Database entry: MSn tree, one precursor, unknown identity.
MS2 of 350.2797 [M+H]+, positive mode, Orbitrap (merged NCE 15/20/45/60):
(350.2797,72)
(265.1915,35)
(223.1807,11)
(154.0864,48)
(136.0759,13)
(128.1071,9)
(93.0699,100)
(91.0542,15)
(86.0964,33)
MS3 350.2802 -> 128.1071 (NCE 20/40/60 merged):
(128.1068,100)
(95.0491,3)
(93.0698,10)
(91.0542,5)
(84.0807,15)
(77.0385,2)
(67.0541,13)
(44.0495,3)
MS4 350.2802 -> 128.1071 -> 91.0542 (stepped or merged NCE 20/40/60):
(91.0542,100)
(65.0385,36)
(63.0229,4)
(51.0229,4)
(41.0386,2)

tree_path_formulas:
C20H36N3O2+ -(C13H22N2O)-> C7H14NO+ -(H7NO)-> C7H7+
FORMULA	C20H35N3O2
SMILES	O=C(NCC1(N2CCCCC2)CCCCC1)N1C2CCC1CC(O)C2
